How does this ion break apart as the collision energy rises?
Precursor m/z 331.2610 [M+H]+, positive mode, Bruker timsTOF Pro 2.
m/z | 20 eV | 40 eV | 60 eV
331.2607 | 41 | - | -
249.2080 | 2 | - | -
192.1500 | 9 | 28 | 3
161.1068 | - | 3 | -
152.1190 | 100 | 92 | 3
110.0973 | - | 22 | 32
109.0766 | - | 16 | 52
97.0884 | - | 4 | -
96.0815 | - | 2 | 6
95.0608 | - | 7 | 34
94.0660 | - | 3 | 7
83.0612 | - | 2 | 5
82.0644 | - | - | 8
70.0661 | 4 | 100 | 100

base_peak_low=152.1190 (C8H14N3+); base_peak_high=70.0661 (C4H8N+)
1. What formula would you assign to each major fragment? 192.1500 C11H18N3+; 152.1190 C8H14N3+; 110.0973 C7H12N+; 109.0766 C6H9N2+; 95.0608 C5H7N2+; 70.0661 C4H8N+
2. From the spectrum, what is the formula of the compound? C18H30N6
3. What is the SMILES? Cc1cnn(CCN(C)CC2CCCN(C)C2c2ccnn2C)c1
